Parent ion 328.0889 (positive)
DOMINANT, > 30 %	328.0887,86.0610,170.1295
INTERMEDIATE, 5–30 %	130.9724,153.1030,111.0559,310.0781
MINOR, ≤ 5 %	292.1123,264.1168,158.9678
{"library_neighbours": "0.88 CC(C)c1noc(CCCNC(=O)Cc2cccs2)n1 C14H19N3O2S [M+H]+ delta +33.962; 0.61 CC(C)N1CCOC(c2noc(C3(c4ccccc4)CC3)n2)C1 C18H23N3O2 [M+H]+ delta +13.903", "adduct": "[M+H]+", "candidate_formulas": "C22H14ClN (+0.4 ppm), C11H19ClFN3O3S (-1.1 ppm), C8H13F3N7O2P (-1.3 ppm), C14H18ClN3O2S (+2.4 ppm), C11H16ClF2N3O4 (+5.8 ppm); 73 CHNOPSFCl formulas within 10 ppm", "formula": "C14H18ClN3O2S", "precursor_ion": "C14H19ClN3O2S+", "groups": "amide; thiophene; aryl chloride", "smiles": "CC(C)c1noc(CCCNC(=O)Cc2ccc(Cl)s2)n1", "name": "2-(5-chlorothiophen-2-yl)-N-{3-[3-(propan-2-yl)-1,2,4-oxadiazol-5-yl]propyl}acetamide", "instrument": "Bruker timsTOF Pro 2", "collision_energy": "20 eV", "ccs": "177.5"}
